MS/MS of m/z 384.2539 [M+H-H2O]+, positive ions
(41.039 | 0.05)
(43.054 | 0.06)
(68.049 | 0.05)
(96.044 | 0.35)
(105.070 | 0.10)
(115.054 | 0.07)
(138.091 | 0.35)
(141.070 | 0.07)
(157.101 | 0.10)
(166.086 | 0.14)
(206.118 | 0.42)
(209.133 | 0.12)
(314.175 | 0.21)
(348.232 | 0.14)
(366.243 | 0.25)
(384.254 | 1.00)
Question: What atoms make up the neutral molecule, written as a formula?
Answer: C24H35NO4
Question: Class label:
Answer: Aspochalasins
Question: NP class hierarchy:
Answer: Alkaloids > Pseudoalkaloids
Question: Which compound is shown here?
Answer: Aspochalasin D
Question: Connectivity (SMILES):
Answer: CC1=CC2C=C(C)C(C)C3C(CC(C)C)NC(=O)C23C(=O)C=CC(O)C(O)CC1
Question: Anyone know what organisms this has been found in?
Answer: Aspergillus microcysticus, Aspergillus flavipes and others
Question: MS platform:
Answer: Orbitrap ID-X, MSn scans merged into one pseudo-MS2
Question: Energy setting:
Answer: NCE 20/30/40/60 merged
